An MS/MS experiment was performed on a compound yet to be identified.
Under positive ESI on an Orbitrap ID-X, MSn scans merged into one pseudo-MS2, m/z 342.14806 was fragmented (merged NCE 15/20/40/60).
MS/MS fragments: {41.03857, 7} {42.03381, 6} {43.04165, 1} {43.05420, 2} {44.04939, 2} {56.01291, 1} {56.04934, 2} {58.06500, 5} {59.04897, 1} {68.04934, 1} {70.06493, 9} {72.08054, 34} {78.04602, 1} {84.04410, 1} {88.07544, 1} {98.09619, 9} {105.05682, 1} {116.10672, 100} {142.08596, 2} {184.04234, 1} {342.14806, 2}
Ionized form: [M+H]+
Computed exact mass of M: 341.1409
What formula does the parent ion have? C15H24N3O4S+
Fragmentation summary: 116.10672 C6H14NO+; 98.09619 C6H12N+; 72.08054 C4H10N+; 70.06493 C4H8N+; 58.06500 C3H8N+; 42.03381 C2H4N+; 41.03857 C3H5+
What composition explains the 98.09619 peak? C6H12N+
Proposed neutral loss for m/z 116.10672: C9H10N2O3S
What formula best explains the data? C15H23N3O4S
Calculate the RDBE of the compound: 6
Predicted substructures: aniline nitrogen; sulfonamide; urea; benzene ring
Elucidated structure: CC1CN(C(=O)NCc2cccc(NS(C)(=O)=O)c2)CCCO1
